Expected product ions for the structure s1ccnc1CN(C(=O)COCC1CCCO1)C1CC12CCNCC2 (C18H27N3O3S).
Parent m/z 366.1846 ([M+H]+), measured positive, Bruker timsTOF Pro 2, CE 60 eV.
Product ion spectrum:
77.0403:81[C6H5+] 79.0549:104[C6H7+] 80.0499:89[C5H6N+] 81.0705:107[C6H9+] 82.0662:100[C5H8N+] 85.0655:482[C5H9O+] 91.0550:156[C7H7+] 94.0659:187[C6H8N+] 95.0732:127[C6H9N+] 96.0814:184[C6H10N+] 98.0068:999[C4H4NS+] 108.0813:393[C7H10N+] 110.0969:331[C7H12N+] 122.0969:153[C8H12N+] 127.0331:87[C5H7N2S+] 155.0287:91[C6H7N2OS+]
Collision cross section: 186.0
